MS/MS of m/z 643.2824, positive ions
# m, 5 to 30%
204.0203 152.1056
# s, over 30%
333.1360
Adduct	[2M+Na]+
Formula	C14H22N4O2S
Fragments	204.0203 C7H7N3NaOS+, 152.1056 C7H15NNaO+
Smiles	COC1(C)CCCN(C(=O)NCc2nnc(C3CC3)s2)C1
Name	N-[(5-cyclopropyl-1,3,4-thiadiazol-2-yl)methyl]-3-methoxy-3-methylpiperidine-1-carboxamide
Instrument	Bruker timsTOF Pro 2
Collision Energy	60 eV
Ccs	246.2
